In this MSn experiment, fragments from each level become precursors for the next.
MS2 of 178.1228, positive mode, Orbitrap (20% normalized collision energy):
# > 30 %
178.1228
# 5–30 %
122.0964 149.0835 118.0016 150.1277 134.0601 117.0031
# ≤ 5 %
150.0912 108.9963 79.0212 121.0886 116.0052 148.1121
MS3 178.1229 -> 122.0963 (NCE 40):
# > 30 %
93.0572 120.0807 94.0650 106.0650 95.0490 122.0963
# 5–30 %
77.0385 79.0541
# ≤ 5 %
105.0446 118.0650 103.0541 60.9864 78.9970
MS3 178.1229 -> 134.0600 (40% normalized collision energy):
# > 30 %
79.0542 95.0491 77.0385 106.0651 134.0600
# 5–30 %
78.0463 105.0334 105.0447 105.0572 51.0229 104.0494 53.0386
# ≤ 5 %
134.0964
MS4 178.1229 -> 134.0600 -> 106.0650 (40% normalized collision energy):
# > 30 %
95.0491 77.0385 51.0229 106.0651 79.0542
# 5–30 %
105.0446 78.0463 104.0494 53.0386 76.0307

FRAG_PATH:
C11H16NO+ -(C3H4O)-> C8H12N+
C11H16NO+ -(C3H8)-> C8H8NO+ -(CO)-> C7H8N+
1. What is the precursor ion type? [M+H]+
2. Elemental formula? C11H15NO
3. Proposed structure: CCN(CC)c1ccc(C=O)cc1
4. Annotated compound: 4-(Diethylamino)benzaldehyde
